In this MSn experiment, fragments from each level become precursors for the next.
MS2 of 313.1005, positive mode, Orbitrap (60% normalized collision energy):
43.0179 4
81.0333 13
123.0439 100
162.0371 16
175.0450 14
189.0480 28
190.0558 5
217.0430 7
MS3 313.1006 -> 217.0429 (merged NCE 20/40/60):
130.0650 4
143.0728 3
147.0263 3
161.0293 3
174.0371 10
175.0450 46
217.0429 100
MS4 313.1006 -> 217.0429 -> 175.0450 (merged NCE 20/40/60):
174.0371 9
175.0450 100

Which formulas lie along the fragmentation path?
C17H17N2O2S+ -(C6H8O)-> C11H9N2OS+ -(CNO)-> C10H9NS+
1. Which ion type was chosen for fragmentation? [M+H]+
2. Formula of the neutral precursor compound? C17H16N2O2S
3. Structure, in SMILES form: Cc1cc(C(=O)NCc2ccnc(-c3ccsc3)c2)c(C)o1
